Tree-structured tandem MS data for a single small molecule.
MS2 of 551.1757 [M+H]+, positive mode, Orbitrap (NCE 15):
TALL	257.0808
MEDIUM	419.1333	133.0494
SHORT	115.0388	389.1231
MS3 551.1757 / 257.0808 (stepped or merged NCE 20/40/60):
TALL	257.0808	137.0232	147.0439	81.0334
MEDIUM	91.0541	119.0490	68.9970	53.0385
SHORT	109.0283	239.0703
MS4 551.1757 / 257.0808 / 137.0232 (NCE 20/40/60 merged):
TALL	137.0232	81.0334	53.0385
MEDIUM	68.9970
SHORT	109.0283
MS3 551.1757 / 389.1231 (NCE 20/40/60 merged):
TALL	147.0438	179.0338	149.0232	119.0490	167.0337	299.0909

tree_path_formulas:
C26H31O13+, minus C11H18O9 gives C15H13O4+, minus C8H8O gives C7H5O3+
C26H31O13+, minus C6H10O5 gives C20H21O8+
FORMULA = C26H30O13
CLASS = Phenylpropanoids and polyketides > Flavonoids
SMILES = O=C(C=Cc1ccc(O)cc1)c1ccc(OC2OC(CO)C(O)C(O)C2OC2OCC(O)(CO)C2O)cc1O
NAME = Licraside
MAIN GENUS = Glycyrrhiza
